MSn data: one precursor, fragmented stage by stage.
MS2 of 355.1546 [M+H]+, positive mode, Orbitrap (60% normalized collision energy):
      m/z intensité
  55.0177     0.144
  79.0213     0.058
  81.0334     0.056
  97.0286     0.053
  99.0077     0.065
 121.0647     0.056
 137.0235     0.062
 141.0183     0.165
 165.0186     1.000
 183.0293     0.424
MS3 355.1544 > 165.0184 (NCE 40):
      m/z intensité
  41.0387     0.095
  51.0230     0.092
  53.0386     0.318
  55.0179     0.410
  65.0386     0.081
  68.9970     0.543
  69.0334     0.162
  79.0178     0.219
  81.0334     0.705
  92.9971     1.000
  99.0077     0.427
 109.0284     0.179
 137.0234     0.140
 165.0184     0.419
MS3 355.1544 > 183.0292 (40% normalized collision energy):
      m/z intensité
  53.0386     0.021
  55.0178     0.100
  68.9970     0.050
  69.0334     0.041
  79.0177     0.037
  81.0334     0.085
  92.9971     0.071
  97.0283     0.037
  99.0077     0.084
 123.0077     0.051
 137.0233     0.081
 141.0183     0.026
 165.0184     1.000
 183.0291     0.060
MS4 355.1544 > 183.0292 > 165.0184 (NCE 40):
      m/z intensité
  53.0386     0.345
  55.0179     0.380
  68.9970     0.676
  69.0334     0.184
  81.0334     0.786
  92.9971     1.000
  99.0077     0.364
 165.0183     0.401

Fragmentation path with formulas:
C21H23O5+ -(C13H18O)-> C8H5O4+
{"formula": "C21H22O5", "class": "Phenylpropanoids and polyketides > Flavonoids > Flavans", "smiles": "COc1ccc(C2CC(=O)c3c(cc(O)c(CC=C(C)C)c3O)O2)cc1"}
